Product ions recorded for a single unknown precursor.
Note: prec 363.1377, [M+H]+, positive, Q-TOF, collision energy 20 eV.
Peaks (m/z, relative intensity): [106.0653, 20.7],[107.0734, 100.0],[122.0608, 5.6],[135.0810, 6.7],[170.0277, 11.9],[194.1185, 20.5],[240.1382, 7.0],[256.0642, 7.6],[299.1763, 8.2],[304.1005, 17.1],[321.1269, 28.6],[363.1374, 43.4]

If [M+H]+ is correct, the neutral compound is 363.1377 - 1.0073 = 362.1304 Da.
Formula: C18H22N2O4S, +1.1 ppm, RDBE 9 (one of 101 candidates at 10 ppm).
Reading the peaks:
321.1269 C16H21N2O3S+, loss of ketene (C2H2O)
304.1005 C16H18NO3S+, loss of C2H5NO
256.0642 C11H14NO4S+, loss of C7H9N
194.1185 C11H16NO2+, loss of C7H7NO2S
170.0277 C7H8NO2S+, loss of C11H15NO2
135.0810 C9H11O+, loss of C9H12N2O3S
107.0734 C7H9N+, loss of C11H14NO4S
106.0653 C7H8N+, loss of C11H15NO4S
Which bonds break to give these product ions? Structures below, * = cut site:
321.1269 *NCCc1ccc(OC)c(S(=O)(=O)N(C)c2ccccc2)c1
304.1005 *CCc1ccc(OC)c(S(=O)(=O)N(C)c2ccccc2)c1
256.0642 *S(=O)(=O)c1cc(CCNC(C)=O)ccc1OC
194.1185 *c1cc(CCNC(C)=O)ccc1OC
With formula C18H22N2O4S, the structure that explains the spectrum is COc1ccc(CCNC(C)=O)cc1S(=O)(=O)N(C)c1ccccc1.
